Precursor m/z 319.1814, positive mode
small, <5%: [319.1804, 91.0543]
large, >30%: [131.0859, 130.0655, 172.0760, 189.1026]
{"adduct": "[M+H]+", "candidate_formulas": "C19H27O2P (-2.3 ppm), C21H22N2O (+2.9 ppm), C20H27ClO (-2.9 ppm), C18H26N2OS (-7.7 ppm); 25 CHNOPSFCl formulas within 10 ppm", "formula": "C21H22N2O", "smiles": "c1ccc2c(c1)C(NC(=O)CCc1c[nH]c3ccccc13)CCC2", "instrument": "Bruker timsTOF Pro 2", "collision_energy": "20 eV", "ccs": "177.0"}
